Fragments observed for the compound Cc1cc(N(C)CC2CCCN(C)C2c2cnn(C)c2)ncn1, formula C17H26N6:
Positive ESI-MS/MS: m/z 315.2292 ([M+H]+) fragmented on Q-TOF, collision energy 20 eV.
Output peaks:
masses = [315.230,192.150,136.088,95.061,135.092,124.088,178.134,284.186,149.108,110.097]
heights = [1.00,0.99,0.65,0.08,0.06,0.04,0.03,0.03,0.03,0.02]
label = ["C17H27N6+","C11H18N3+","C7H10N3+","C5H7N2+","C8H11N2+","C6H10N3+","C10H16N3+","C16H22N5+","C9H13N2+","C7H12N+"]
CCS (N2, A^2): 175.3
